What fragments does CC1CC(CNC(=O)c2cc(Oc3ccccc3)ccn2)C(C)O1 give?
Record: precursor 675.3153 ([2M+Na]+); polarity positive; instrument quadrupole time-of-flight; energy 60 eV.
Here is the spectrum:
349.1531:100[C19H22N2NaO3+]
CCS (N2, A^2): 262.3
